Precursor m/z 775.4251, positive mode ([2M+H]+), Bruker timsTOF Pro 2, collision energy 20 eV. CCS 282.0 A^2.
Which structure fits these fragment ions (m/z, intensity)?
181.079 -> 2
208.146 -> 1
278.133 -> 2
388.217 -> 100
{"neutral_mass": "387.2093", "formula": "C20H29N5OS", "fragments": "388.217 C20H30N5OS+", "smiles": "Cc1nn(C)c(C)c1C1C(CNCc2cnc(C3CCC3)s2)CC(=O)N1C"}
